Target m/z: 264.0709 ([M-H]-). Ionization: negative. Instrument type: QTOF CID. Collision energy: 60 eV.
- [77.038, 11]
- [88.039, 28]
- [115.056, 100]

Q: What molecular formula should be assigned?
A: C13H15NO3S
Q: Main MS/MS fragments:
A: 115.056 C9H7-, 88.039 C3H6NO2-, 77.038 C6H5-
Q: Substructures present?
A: carboxylic acid; amide; thioether; benzene ring
Q: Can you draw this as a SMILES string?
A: O=C(O)CCNC(=O)C1SCCc2ccccc21
